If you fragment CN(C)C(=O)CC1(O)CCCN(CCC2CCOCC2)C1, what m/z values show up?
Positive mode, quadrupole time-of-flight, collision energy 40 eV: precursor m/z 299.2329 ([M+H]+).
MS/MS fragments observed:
strong (>30%): 208.170 [C13H22NO+]
medium (5-30%): 113.097 [C7H13O+] 236.165 [C14H22NO2+] 152.108 [C9H14NO+] 281.223 [C16H29N2O2+] 142.124 [C8H16NO+] 95.087 [C7H11+]
weak (<5%): 96.082 [C6H10N+]
CCS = 176.2
